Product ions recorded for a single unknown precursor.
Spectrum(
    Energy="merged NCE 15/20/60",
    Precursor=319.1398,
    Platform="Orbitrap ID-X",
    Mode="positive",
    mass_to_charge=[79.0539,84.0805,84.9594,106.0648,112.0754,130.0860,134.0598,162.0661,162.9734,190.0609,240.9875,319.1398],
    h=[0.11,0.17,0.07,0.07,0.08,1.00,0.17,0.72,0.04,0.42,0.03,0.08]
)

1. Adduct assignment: [M+H]+
2. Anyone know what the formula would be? C15H18N4O4
3. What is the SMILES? Cc1nc2cc[nH]n2c(=O)c1CC(=O)N1CCCC(C(=O)O)C1
